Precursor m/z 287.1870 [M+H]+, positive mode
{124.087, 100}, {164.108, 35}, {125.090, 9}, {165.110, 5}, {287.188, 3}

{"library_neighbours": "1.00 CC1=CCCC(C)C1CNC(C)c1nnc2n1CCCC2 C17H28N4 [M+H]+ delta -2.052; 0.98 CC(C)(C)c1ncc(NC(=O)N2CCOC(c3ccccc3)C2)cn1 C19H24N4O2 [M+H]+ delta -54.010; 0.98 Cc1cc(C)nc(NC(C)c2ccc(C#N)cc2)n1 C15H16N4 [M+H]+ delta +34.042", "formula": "C16H22N4O", "smiles": "O=C(CC(C)Nc1cnn(C)c1)Nc1cccc(C)c1C", "name": "N-(2,3-dimethylphenyl)-3-[(1-methyl-1H-pyrazol-4-yl)amino]butanamide", "instrument": "Bruker timsTOF Pro 2", "collision_energy": "20 eV", "ccs": "173.0"}
